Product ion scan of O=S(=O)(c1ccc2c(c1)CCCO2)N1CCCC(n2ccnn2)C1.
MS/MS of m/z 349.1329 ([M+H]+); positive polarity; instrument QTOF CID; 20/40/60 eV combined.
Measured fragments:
186.0916:4 191.1095:5 197.0283:100[C9H9O3S+] 216.0052:5 280.1031:76 280.1162:47 281.1049:46
CCS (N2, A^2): 267.3
